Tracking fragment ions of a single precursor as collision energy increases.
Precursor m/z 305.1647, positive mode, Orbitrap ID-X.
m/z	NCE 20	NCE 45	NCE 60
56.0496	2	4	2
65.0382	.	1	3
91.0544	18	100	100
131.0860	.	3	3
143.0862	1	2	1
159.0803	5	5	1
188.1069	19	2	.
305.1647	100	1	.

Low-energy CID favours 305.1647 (C20H21N2O+), whereas high-energy CID favours 91.0544 (C7H7+).
1. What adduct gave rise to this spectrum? [M+H]+
2. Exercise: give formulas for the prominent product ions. 188.1069 C12H14NO+; 91.0544 C7H7+
3. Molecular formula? C20H20N2O
4. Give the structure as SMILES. N#CC1OC2(CCN(Cc3ccccc3)CC2)c2ccccc21
